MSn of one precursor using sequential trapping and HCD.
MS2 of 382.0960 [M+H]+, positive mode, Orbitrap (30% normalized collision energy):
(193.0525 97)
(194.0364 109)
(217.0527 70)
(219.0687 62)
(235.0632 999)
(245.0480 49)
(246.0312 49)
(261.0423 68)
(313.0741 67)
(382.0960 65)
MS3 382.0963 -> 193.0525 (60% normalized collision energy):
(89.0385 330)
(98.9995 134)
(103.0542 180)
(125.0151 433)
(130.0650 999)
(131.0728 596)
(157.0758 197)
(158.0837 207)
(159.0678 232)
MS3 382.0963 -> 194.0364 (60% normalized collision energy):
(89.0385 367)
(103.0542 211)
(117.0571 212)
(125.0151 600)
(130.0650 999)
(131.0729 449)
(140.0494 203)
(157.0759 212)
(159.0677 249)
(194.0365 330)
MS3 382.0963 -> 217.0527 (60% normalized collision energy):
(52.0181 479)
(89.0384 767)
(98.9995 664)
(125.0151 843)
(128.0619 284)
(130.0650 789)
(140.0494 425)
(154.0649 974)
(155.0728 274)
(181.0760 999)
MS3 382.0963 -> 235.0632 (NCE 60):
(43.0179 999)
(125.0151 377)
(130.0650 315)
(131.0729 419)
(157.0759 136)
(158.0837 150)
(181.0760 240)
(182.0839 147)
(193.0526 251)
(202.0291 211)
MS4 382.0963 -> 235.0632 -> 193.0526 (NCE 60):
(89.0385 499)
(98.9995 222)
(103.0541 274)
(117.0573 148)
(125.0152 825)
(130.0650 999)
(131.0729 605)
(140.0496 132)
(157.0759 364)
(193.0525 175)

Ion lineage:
C20H17ClN3O3+ -(C10H7NO3)-> C10H10ClN2+
C20H17ClN3O3+ -(C10H8N2O2)-> C10H9ClNO+
C20H17ClN3O3+ -(C8H7NO3)-> C12H10ClN2+
C20H17ClN3O3+ -(C8H5NO2)-> C12H12ClN2O+ -(C2H2O)-> C10H10ClN2+
FORMULA	C20H16ClN3O3
SMILES	CC(=O)C1=NN(c2cccc(Cl)c2C)C2C(=O)N(c3ccccc3)C(=O)C12
